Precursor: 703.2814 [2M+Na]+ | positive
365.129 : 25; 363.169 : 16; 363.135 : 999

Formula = C16H24N2O4S
Precursor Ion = C32H48N4NaO8S2+
Fragments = 363.135 C16H24N2NaO4S+
Instrument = Bruker timsTOF Pro 2
Collision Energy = 20 eV
Ccs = 253.2
